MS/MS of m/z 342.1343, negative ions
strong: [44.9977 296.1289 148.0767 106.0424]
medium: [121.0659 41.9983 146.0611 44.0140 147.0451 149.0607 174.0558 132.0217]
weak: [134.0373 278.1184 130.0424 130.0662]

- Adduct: [M+HCOO]-
- Assigned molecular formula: C18H19NO3
- Can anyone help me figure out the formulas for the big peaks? 296.1289 C18H18NO3-, 148.0767 C9H10NO-, 147.0451 C9H7O2-, 146.0611 C9H8NO-, 121.0659 C8H9O-, 106.0424 C7H6O-, 44.0140 CH2NO-, 41.9983 CNO-
- What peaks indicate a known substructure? 41.9983 = cyanate
- Unsaturation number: 10
- Proposed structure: COc1cccc(CC(=O)NC2c3ccccc3CC2O)c1
- Which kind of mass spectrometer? Orbitrap ID-X, MSn scans merged into one pseudo-MS2
- CE: NCE 15/20/40/60 merged
